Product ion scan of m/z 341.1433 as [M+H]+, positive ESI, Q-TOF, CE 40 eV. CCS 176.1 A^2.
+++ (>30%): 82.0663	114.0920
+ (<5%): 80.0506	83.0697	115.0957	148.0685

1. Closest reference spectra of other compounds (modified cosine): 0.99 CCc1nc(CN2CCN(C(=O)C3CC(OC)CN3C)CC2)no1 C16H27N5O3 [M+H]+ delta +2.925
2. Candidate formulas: C17H22ClFN2O2 (+1.9 ppm), C15H27ClFO3P (-3.0 ppm), C12H22ClF5N2O (+5.7 ppm); 58 CHNOPSFCl formulas within 10 ppm
3. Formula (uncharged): C17H22ClFN2O2
4. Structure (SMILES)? COC1CC(C(=O)NCC2(c3ccc(F)cc3Cl)CC2)N(C)C1
5. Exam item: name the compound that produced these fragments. (2S,4S)-N-{[1-(2-chloro-4-fluorophenyl)cyclopropyl]methyl}-4-methoxy-1-methylpyrrolidine-2-carboxamide
